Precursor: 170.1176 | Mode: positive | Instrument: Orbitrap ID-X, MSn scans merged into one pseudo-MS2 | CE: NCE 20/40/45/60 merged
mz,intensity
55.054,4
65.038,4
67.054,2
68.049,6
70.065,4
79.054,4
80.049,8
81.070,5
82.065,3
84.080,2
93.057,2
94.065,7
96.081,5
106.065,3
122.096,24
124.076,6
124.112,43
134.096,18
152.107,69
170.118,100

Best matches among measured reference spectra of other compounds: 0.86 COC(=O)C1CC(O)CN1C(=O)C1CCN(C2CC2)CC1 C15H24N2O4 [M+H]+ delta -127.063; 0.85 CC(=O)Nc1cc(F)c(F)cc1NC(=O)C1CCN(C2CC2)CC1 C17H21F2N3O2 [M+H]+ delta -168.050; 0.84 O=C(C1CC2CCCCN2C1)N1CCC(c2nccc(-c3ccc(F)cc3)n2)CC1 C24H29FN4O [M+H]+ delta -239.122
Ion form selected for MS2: [M+H]+
Provide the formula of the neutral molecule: C9H15NO2
Which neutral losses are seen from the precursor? H2O (water) to 152.107, H4O2 (two waters) to 134.096, CH2O2 (formic acid (or H2O + CO)) to 124.112
Structure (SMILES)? C1CCC2CC(C(=O)O)CN2C1
